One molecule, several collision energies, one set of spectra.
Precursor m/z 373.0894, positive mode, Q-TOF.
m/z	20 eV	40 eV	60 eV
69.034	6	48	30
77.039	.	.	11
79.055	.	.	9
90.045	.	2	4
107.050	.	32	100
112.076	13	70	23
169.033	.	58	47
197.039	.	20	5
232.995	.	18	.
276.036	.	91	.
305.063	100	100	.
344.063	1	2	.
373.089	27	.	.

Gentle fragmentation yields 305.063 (C11H17N2O4S2+) as the main ion, while stronger fragmentation makes 107.050 (C7H7O+) the main ion.
Adduct: [M+H]+
Fragments: 305.063 C11H17N2O4S2+; 276.036 C10H14NO4S2+; 232.995 C8H9O4S2+; 169.033 C8H9O2S+; 112.076 C6H10NO+; 107.050 C7H7O+; 77.039 C6H5+; 69.034 C4H5O+
Formula: C15H20N2O5S2
Smiles: Cc1ccc(S(C)(=O)=O)cc1S(=O)(=O)N1CCN(C(=O)C2CC2)C1
